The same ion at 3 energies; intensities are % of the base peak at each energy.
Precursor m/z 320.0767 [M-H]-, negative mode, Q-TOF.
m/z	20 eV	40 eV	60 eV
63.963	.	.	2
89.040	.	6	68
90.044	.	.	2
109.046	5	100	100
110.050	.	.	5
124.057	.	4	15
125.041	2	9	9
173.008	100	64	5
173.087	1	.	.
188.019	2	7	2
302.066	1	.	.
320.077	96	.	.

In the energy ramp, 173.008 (C7H6FO2S-) starts as the base peak and 109.046 (C7H6F-) ends as it.
Question: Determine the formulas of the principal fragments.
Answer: 173.008 C7H6FO2S-; 109.046 C7H6F-; 89.040 C7H5-
Question: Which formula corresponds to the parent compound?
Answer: C16H16FNO3S
Question: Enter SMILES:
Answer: Cc1cc(F)cc(S(=O)(=O)NC2c3ccccc3CC2O)c1
